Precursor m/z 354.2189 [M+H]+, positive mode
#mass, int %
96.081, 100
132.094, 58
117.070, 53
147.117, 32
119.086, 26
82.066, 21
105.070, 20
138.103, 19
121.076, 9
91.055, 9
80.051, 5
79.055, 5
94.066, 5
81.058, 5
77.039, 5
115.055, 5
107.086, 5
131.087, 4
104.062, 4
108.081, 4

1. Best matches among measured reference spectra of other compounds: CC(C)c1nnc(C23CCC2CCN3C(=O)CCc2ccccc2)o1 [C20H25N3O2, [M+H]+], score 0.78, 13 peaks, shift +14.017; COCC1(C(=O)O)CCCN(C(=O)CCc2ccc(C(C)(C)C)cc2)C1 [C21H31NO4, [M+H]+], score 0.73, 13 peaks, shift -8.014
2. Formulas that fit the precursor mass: C21H27N3O2 (+3.7 ppm), C18H31ClF3N (+5.4 ppm), C13H31N5O4S (+5.5 ppm), C15H32ClN3O4 (+9.9 ppm); 30 CHNOPSFCl formulas within 10 ppm
3. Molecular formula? C21H27N3O2
4. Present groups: amide; benzene ring; pyrrolidine
5. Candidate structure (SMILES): Cc1nnc(C23CCC2CCN3C(=O)Cc2ccc(C(C)(C)C)cc2)o1
6. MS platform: Bruker timsTOF Pro 2
7. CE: 60 eV
8. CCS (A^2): 192.1
